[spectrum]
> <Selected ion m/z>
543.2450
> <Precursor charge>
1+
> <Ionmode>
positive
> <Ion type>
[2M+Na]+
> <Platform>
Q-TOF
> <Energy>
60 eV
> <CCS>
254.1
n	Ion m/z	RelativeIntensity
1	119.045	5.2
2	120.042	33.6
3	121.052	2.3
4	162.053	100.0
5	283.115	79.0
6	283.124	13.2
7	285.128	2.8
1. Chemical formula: C13H16N4O2
2. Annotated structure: n1[nH]c(C)nc1NC(=O)COc1ccc(CC)cc1
